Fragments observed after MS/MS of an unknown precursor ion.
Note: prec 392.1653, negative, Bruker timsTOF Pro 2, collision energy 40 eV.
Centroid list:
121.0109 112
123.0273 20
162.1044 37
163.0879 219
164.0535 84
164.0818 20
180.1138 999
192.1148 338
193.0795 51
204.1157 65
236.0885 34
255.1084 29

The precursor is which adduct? [M+HCOO]-. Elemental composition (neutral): C18H25N3O2S. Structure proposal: N#CC1CCC(CNC(=O)NCCS(=O)Cc2ccccc2)CC1. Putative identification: 1-[(4-cyanocyclohexyl)methyl]-3-(2-phenylmethanesulfinylethyl)urea.
